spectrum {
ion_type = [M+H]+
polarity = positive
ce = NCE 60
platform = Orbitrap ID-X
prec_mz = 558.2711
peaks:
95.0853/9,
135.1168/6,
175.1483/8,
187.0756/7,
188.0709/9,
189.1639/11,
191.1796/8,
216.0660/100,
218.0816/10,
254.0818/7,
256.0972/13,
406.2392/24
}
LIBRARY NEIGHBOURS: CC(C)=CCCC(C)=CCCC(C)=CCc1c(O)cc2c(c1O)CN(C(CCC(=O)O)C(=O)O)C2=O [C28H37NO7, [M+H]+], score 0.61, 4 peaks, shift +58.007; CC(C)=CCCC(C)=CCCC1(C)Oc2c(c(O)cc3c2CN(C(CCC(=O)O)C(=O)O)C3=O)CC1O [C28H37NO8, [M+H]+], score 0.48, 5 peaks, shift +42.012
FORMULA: C30H39NO9
PRECURSOR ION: C30H40NO9+
FRAGMENTS: 406.2392 C26H32NO3+, 256.0972 C15H14NO3+, 218.0816 C12H12NO3+, 216.0660 C12H10NO3+, 189.1639 C14H21+, 188.0709 C11H10NO2+, 175.1483 C13H19+, 95.0853 C7H11+
SMILES: CC(=O)OC1CCC2(C)C(CCC(C)C23Cc2c(O)cc4c(c2O3)CN(C(CCC(=O)O)C(=O)O)C4=O)C1(C)C
